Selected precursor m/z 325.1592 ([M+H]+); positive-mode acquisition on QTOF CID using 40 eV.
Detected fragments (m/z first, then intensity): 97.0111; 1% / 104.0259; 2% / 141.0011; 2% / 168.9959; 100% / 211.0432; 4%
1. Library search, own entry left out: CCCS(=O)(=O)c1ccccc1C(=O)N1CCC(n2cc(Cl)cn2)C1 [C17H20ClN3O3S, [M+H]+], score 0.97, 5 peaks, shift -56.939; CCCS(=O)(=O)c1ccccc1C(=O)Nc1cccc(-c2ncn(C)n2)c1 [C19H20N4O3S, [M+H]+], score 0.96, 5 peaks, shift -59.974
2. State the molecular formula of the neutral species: C16H24N2O3S
3. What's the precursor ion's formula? C16H25N2O3S+
4. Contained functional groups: amide, sulfone, tertiary amine, benzene ring, piperazine
5. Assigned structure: CCCS(=O)(=O)c1ccccc1C(=O)N1CCN(C)CC1C
